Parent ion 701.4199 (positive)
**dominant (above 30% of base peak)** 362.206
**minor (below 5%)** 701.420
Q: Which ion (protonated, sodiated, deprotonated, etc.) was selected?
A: [2M+Na]+
Q: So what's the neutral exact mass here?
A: 339.2158
Q: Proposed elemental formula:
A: C17H29N3O4
Q: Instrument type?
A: Bruker timsTOF Pro 2
Q: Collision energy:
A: 20 eV
Q: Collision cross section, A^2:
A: 258.0
